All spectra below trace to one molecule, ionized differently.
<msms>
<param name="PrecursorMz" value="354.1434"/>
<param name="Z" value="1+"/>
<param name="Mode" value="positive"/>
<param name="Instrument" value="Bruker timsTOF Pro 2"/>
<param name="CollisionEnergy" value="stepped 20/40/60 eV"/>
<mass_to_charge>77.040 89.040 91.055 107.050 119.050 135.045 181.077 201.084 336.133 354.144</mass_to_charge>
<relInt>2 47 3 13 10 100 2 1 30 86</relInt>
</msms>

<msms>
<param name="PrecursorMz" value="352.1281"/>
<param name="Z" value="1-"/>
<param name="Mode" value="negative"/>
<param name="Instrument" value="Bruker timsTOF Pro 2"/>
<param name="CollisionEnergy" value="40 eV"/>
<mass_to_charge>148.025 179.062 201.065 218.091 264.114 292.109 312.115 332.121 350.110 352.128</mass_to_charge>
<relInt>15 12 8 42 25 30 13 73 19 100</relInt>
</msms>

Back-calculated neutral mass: 353.1361 from 354.1434 as [M+H]+, 353.1354 from 352.1281 as [M-H]-.
{"formula": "C17H18F3N3O2", "fragments": "from the [M+H]+ precursor, 336.133 C17H17F3N3O+, 135.045 C8H7O2+", "smiles": "C1CCN(C(=O)c2cccc(CO)c2)CC1c1ncc(C(F)(F)F)[nH]1"}
